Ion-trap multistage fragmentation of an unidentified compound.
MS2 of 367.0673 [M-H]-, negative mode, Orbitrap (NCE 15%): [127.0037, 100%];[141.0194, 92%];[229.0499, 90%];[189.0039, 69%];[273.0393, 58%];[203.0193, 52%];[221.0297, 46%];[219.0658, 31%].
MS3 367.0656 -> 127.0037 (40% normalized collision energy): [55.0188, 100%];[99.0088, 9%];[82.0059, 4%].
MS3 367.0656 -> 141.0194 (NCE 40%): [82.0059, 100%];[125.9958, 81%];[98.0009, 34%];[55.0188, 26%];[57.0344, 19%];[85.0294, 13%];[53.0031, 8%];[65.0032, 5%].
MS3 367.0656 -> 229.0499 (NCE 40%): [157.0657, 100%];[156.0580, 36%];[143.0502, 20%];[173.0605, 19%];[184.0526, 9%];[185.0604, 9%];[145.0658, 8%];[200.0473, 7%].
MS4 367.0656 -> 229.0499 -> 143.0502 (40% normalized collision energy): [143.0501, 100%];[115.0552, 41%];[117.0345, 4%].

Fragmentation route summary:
C16H15O10- -(C11H12O6)-> C5H3O4-
C16H15O10- -(C10H10O6)-> C6H5O4-
C16H15O10- -(C3H6O6)-> C13H9O4- -(C3H2O3)-> C10H7O-
1. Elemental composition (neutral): C16H16O10
2. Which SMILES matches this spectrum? COC(=O)C(O)(CC(=O)O)C(OC(=O)C=Cc1ccc(O)cc1)C(=O)O
